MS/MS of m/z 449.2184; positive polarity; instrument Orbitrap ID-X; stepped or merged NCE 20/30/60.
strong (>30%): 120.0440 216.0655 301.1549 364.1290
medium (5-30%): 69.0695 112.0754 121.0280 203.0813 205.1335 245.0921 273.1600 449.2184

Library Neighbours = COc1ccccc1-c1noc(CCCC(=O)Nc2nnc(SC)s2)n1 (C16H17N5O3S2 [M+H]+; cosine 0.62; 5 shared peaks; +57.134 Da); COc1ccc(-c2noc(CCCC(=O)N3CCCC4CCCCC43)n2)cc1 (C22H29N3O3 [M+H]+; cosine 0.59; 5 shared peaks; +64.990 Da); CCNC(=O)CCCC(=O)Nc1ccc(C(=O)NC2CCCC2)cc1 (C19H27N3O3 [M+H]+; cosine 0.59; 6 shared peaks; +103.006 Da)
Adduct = [M+H]+
Formula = C25H28N4O4
Smiles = COc1ccccc1-c1noc(CCCC(=O)Nc2ccc(C(=O)N3CCCCC3)cc2)n1
